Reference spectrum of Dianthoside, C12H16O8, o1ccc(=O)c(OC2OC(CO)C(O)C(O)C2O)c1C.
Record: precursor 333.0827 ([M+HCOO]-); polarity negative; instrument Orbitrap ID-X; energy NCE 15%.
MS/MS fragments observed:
44.998 <100>[CHO2-]  161.045 <16>[C6H9O5-]  101.024 <3>[C4H5O3-]  287.076 <2>[C12H15O8-]
